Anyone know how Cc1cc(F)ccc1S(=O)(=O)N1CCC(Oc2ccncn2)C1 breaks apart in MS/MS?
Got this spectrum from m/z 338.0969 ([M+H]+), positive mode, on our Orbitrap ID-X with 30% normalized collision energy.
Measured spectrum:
68.0494[10] = C4H6N+,97.0396[90] = C4H5N2O+,109.0450[6] = C7H6F+,125.0397[5],127.0553[3],137.0509[16],173.0068[100] = C7H6FO2S+,242.0649[72] = C11H13FNO2S+
